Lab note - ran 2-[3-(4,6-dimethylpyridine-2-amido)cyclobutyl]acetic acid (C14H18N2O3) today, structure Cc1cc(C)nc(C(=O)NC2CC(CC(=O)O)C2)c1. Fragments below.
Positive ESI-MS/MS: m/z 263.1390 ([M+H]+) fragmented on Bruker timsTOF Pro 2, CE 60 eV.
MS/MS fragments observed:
[{77.0397, 100} <C6H5+> | {79.0552, 53} <C6H7+> | {106.0661, 59} <C7H8N+> | {124.0771, 2} <C7H10NO+> | {133.0764, 13} <C8H9N2+>]
